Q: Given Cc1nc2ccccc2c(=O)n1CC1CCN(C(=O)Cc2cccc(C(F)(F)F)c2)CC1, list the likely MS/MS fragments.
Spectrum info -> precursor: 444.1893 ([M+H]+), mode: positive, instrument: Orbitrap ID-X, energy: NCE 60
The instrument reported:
44.0493 | 3% [C2H6N+]
98.0961 | 100% [C6H12N+]
159.0415 | 5% [C8H6F3+]
161.0709 | 25% [C9H9N2O+]
